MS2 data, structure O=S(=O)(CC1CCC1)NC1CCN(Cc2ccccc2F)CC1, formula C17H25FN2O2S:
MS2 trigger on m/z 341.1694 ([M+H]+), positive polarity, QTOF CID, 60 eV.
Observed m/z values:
Ion m/z   rel_int
126.092   32
109.045   1000
83.029    121
82.029    26
